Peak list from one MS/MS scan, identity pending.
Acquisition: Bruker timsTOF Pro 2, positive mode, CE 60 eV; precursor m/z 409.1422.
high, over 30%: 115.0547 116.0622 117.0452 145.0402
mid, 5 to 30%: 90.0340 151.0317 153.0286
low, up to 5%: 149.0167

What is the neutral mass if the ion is [M+H]+? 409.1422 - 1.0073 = 408.1349 Da.
Mass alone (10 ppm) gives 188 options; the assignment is C22H21ClN4O2, error -0.9 ppm, RDBE 14.
Assign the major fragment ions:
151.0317 C9H8Cl+, loss of C13H14N4O2
145.0402 C8H5N2O+, loss of C14H17ClN2O
117.0452 C7H5N2+, loss of C15H17ClN2O2
116.0622 C9H8+, loss of C13H14ClN4O2
115.0547 C9H7+, loss of C13H15ClN4O2
90.0340 C6H4N+, loss of C16H18ClN3O2
The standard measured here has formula C22H21ClN4O2 and structure O=C(c1ccc2[nH]cnc2c1)N1CCN(C(=O)C2(c3cccc(Cl)c3)CC2)CC1.
